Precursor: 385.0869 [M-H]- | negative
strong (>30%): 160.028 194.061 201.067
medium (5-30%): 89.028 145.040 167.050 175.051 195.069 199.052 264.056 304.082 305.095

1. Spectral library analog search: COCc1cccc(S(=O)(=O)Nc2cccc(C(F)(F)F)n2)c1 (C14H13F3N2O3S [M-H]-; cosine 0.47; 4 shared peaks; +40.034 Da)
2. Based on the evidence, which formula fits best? C19H18N2O5S
3. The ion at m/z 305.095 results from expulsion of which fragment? C4O2
4. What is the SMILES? c12c(NS(=O)(=O)c3ccc(OC)cc3C)cccc1C(=O)N(C1CC1)C2=O
5. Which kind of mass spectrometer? Bruker timsTOF Pro 2
6. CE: 60 eV
7. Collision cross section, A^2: 191.6
